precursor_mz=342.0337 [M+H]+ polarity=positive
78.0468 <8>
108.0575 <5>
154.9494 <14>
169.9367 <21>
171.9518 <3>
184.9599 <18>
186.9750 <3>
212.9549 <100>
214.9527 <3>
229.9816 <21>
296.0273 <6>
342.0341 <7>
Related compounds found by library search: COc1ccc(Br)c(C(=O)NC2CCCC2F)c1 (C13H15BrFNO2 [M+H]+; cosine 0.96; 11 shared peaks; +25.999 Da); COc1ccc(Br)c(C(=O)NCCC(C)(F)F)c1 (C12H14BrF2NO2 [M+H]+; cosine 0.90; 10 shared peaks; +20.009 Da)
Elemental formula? C14H16BrNO4
What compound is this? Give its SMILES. c1c(OC)ccc(Br)c1C(=O)NC(C)(C(=O)O)C1CC1
Which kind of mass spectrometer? Bruker timsTOF Pro 2
Which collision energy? stepped 20/40/60 eV
CCS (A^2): 163.0
